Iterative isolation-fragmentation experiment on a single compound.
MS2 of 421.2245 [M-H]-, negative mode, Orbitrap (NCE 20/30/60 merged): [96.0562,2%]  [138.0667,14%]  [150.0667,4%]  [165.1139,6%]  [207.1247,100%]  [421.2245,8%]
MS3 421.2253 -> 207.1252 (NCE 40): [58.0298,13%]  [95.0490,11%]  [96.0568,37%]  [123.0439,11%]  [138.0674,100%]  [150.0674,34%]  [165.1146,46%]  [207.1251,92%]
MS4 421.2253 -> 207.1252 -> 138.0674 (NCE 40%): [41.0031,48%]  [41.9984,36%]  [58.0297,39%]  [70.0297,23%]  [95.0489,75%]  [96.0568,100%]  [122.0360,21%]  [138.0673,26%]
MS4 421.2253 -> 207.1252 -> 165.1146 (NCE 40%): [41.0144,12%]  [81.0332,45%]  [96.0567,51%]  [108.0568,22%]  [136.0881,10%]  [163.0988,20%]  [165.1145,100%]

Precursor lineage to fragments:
C24H29N4O3- -(C14H14O2)-> C10H15N4O- -(C4H7N)-> C6H8N3O-
C24H29N4O3- -(C14H14O2)-> C10H15N4O- -(C2H2O)-> C8H13N4-
formula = C24H30N4O3
smiles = CC(=O)Nc1cn[nH]c1C1CCCN(C(=O)Cc2coc3cc(C)c(C(C)C)cc23)C1
